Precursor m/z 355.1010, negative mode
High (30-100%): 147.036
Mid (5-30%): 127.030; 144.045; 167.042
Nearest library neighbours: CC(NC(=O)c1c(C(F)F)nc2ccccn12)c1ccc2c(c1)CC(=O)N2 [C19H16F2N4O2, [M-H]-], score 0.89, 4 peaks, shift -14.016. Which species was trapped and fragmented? [M-H]-. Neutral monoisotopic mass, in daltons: 356.1085. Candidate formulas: C18H14F2N4O2 (-0.6 ppm), C12H24N2O6S2 (+2.0 ppm), C17H19ClF2N2O2 (-5.7 ppm); 101 CHNOPSFCl formulas within 10 ppm. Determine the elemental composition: C18H14F2N4O2. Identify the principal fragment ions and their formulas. 147.036 C8H4FN2-, 144.045 C9H6NO-, 127.030 C8H3N2-. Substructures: amide, lactam, benzene ring, pyridine, imidazole. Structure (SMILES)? O=C1Cc2cc(CNC(=O)c3c(C(F)F)nc4ccccn34)ccc2N1. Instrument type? Bruker timsTOF Pro 2. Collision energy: 60 eV. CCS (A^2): 186.3.
